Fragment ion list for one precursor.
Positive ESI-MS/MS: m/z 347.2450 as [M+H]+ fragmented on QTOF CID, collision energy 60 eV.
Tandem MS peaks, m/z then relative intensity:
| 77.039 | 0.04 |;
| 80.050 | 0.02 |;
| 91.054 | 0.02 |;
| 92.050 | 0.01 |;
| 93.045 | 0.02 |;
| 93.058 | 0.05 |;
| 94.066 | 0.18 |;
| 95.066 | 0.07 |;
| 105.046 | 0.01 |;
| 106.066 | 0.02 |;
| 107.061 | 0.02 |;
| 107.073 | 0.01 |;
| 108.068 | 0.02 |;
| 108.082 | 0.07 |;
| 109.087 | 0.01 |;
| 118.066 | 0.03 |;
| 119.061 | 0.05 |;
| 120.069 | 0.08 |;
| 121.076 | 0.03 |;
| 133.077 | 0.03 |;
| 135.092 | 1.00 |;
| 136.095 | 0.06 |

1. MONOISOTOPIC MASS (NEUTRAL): 346.2369
2. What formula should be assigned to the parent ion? C19H31N4O2+
3. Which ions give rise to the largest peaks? 135.092 C8H11N2+, 120.069 C7H8N2+, 119.061 C7H7N2+, 108.082 C7H10N+, 94.066 C6H8N+, 93.058 C6H7N+
4. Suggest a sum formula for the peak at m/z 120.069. C7H8N2+
5. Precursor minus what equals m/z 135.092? C11H20N2O2
6. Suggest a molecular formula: C19H30N4O2
7. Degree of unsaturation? 7
8. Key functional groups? amide, pyrazole
9. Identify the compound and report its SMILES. Cn1cc2c(n1)CCCC2C(=O)N(CCC1CCCCC1)CC(N)=O
